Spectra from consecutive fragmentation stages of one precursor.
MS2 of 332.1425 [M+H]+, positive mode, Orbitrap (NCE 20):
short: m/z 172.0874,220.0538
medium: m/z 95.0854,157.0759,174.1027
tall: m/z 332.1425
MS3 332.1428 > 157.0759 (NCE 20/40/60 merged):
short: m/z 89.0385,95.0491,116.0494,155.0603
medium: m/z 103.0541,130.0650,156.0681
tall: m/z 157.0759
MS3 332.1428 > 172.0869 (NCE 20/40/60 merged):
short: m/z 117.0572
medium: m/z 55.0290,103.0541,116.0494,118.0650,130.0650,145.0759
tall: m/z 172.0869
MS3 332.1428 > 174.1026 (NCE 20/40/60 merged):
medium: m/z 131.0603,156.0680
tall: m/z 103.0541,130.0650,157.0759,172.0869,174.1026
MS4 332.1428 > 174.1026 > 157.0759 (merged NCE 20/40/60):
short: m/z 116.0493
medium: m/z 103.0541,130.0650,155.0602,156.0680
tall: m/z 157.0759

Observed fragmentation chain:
C17H22N3O2S+ -(C7H13NO2S)-> C10H9N2+
C17H22N3O2S+ -(C7H12O2S)-> C10H10N3+
C17H22N3O2S+ -(C7H10O2S)-> C10H12N3+ -(H3N)-> C10H9N2+
- Elemental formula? C17H21N3O2S
- Resolved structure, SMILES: O=S(=O)(CC1CC2(CC2)C1)NCc1ccccc1-n1ccnc1
